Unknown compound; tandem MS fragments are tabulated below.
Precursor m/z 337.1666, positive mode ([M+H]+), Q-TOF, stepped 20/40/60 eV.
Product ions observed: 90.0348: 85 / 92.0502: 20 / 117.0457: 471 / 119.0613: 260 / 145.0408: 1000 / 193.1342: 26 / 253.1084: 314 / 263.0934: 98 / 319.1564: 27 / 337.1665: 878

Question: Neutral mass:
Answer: 336.1586
Question: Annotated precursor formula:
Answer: C19H21N4O2+
Question: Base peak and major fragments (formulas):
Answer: 263.0934 C15H11N4O+, 253.1084 C14H13N4O+, 145.0408 C8H5N2O+, 119.0613 C7H7N2+, 117.0457 C7H5N2+, 90.0348 C6H4N+
Question: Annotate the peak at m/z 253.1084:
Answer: C14H13N4O+
Question: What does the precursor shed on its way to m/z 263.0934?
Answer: C4H10O
Question: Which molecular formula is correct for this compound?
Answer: C19H20N4O2
Question: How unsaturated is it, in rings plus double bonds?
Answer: 12
Question: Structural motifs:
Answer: amide, benzene ring, imidazole
Question: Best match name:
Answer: N-[4-(2,2-dimethylpropanamido)phenyl]-1H-1,3-benzodiazole-5-carboxamide
Question: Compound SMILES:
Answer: CC(C)(C)C(=O)Nc1ccc(NC(=O)c2ccc3[nH]cnc3c2)cc1
